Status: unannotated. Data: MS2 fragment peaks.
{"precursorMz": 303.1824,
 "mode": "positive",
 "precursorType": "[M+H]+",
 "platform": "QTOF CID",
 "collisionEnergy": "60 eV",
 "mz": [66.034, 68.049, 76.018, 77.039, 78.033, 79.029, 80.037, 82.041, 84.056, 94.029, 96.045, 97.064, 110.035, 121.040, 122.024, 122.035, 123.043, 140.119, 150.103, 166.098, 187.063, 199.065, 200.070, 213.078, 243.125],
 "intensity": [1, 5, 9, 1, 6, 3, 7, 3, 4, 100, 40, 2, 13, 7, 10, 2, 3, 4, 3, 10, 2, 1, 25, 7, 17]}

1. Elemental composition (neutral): C16H22N4O2
2. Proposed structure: CCCCc1cc(NC(=O)c2cncc(OC(C)C)c2)[nH]n1
3. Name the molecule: N-(3-butyl-1H-pyrazol-5-yl)-5-(propan-2-yloxy)pyridine-3-carboxamide
